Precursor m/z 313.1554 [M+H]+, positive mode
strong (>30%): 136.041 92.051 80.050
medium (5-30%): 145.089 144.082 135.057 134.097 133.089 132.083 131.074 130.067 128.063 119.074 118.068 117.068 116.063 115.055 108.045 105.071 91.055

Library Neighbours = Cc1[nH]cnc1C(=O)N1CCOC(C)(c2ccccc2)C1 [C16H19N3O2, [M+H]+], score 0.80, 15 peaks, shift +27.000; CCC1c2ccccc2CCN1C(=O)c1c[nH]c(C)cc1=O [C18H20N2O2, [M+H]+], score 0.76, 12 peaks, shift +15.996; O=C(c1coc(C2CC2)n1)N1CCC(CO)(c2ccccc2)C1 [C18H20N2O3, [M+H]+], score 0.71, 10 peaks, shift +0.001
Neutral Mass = 312.1474
Candidate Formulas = C18H20N2O3 (+2.3 ppm), C9H25N6O2PS (-5.2 ppm), C13H26FO5P (-6.6 ppm); 36 CHNOPSFCl formulas within 10 ppm
Formula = C18H20N2O3
Diagnostic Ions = 91.055 = benzyl/tropylium
Smiles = Cc1cc(=O)c(C(=O)N2CCOC(c3ccccc3C)C2)c[nH]1
Instrument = Bruker timsTOF Pro 2
Collision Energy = 60 eV
Ccs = 172.8
